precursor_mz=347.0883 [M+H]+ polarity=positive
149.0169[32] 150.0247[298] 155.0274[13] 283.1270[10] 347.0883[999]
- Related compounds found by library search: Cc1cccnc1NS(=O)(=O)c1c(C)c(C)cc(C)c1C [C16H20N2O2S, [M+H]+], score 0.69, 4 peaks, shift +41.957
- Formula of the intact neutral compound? C17H18N2O2S2
- What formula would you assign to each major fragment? 150.0247 C7H6N2S+; 149.0169 C7H5N2S+
- Enter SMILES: Cc1cc(C)c(C)c(S(=O)(=O)Nc2ccc3ncsc3c2)c1C
- Instrument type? Orbitrap ID-X
- Collision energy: NCE 20
